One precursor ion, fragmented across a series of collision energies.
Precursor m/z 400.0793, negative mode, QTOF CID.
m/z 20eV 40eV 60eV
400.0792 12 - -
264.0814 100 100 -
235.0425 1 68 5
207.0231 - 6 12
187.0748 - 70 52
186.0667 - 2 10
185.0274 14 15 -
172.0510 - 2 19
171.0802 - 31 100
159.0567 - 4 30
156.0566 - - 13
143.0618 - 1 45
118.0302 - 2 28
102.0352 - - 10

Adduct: [M-H]-
Formula: C19H19N3O3S2
Smiles: CCS(=O)(=O)c1ccc(Sc2ccccc2C(=O)Nc2cnn(C)c2)cc1
